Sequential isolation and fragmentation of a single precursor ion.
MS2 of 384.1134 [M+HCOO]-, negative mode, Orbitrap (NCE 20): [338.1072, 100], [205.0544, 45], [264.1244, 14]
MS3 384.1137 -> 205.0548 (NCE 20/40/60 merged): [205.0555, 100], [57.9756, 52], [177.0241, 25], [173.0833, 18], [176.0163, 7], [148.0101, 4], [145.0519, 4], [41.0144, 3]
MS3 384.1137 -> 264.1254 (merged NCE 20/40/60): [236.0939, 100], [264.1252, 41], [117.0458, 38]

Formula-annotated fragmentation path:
C18H18N5O3S- -(C9H9NO3)-> C9H9N4S-
Q: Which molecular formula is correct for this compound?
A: C17H17N5OS
Q: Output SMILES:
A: CCn1c(SCC(=O)Nc2ccccc2)nnc1-c1cccnc1
